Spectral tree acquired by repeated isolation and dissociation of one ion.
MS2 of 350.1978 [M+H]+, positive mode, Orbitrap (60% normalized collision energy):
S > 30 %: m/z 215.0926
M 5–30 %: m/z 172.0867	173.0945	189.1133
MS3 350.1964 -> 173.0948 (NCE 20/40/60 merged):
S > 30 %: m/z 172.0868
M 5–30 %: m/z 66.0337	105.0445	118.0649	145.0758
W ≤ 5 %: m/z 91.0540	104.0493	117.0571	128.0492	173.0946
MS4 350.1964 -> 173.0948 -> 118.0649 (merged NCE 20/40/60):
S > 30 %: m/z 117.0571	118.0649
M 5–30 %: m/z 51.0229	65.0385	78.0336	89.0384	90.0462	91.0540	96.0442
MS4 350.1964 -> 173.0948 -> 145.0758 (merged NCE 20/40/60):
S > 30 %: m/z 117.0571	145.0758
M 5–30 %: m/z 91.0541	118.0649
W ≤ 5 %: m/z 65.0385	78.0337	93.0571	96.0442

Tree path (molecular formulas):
C20H24N5O+ -(C10H13N2O)-> C10H11N3+ -(CH2N)-> C9H9N2+
1. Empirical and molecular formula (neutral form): C20H23N5O
2. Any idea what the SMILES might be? Cn1nc(-c2cccnc2)cc1CNC(=O)NCCCc1ccccc1
